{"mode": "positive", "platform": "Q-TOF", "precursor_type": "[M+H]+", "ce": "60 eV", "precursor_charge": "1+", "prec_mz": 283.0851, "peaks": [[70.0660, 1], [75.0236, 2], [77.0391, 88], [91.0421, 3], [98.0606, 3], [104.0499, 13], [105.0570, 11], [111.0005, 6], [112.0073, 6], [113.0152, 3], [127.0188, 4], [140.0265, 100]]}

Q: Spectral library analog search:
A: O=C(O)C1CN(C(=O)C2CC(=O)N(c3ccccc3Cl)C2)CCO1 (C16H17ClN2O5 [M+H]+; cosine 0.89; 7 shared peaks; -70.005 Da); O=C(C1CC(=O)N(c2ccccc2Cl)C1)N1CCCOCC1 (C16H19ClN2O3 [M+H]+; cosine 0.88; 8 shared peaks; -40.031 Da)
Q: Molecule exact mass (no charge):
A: 282.0771
Q: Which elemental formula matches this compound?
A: C13H15ClN2O3
Q: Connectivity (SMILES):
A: O=C(CNc1ccccc1Cl)NC1CC(C(=O)O)C1
